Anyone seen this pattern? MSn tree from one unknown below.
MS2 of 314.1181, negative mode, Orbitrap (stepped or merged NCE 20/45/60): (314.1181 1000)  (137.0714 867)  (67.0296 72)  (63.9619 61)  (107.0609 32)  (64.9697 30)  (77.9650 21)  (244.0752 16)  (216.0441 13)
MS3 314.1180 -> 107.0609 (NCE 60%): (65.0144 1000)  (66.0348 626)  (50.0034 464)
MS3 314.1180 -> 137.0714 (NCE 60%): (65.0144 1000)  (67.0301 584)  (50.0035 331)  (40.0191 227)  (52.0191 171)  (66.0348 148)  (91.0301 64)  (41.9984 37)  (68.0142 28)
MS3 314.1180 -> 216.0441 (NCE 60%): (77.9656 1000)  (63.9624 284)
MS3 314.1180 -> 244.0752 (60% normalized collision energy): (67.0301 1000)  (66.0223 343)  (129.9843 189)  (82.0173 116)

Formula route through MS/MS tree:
C13H20N3O4S- -(C7H13NO4S)-> C6H7N2-
C13H20N3O4S- -(C6H11NO3S)-> C7H9N2O-
C13H20N3O4S- -(C6H10O)-> C7H10N3O3S-
C13H20N3O4S- -(C4H6O)-> C9H14N3O3S-
{"adduct": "[M-H]-", "formula": "C13H21N3O4S", "smiles": "O=S(=O)(NC1CCC(O)CC1)c1cnn(C2CCOC2)c1"}
